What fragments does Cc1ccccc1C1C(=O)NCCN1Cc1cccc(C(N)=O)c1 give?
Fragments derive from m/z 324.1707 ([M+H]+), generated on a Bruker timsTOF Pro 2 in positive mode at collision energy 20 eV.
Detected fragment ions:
Large (above 30% of base peak) at m/z 296.1769 [C18H22N3O+].
Medium (5-30%) at m/z 324.1714 [C19H22N3O2+] 253.1342 [C16H17N2O+] 307.1448 [C19H19N2O2+] 134.0606 [C8H8NO+] 232.1088 [C12H14N3O2+] 119.0499 [C8H7O+].
Small (below 5%) at m/z 279.1496 [C18H19N2O+].
CCS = 179.7
